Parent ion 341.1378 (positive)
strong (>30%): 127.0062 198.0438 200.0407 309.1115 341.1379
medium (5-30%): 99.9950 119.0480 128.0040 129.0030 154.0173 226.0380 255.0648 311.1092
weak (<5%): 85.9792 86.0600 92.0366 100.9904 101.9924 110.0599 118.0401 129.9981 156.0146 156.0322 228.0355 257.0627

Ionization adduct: [M+H]+
Which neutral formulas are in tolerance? C15H21ClN4O3 (+0.9 ppm), C14H21N4O4P (+1.4 ppm), C13H20N6O3S (-3.6 ppm), C12H21FN2O8 (+6.8 ppm), C11H17ClN10O (+8.8 ppm); 65 CHNOPSFCl formulas within 10 ppm
Molecular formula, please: C15H21ClN4O3
Major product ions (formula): 309.1115 C14H18ClN4O2+, 255.0648 C10H12ClN4O2+, 226.0380 C9H9ClN3O2+, 198.0438 C8H9ClN3O+, 154.0173 C6H5ClN3+, 118.0401 C6H4N3+
Report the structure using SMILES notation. C1CN(C(=O)c2nc(N3CCOCC3)ncc2Cl)CCC1OC
Instrument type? Bruker timsTOF Pro 2
Energy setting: stepped 20/40/60 eV
CCS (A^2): 178.4
